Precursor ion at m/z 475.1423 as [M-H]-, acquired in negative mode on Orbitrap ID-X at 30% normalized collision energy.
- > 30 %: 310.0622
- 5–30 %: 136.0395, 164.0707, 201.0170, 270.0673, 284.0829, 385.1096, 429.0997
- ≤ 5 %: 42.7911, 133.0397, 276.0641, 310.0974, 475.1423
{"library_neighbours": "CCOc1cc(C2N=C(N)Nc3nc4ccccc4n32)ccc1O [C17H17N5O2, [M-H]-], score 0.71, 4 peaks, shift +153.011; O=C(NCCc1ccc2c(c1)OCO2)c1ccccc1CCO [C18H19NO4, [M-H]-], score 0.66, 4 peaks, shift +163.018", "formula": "C25H21FN4O5", "precursor_ion": "C25H20FN4O5-", "fragments": "429.0997 C23H14FN4O4-", "neutral_losses": "C2H6O (ethanol) to 429.0997", "smiles": "CCOC(=O)c1ccccc1NC(=O)Cn1c(=O)n(Cc2ccc(F)cc2)c(=O)c2ncccc21"}
